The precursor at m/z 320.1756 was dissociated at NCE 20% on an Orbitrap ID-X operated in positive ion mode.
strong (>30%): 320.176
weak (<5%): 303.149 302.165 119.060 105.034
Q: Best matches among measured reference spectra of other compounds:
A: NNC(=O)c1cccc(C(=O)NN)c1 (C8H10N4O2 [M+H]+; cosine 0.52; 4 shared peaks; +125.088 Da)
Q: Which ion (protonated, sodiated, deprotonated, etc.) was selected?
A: [M+H]+
Q: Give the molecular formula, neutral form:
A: C20H21N3O
Q: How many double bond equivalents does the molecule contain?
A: 12
Q: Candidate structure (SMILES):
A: O=C(NNC1=NC2(CCCC2)Cc2ccccc21)c1ccccc1
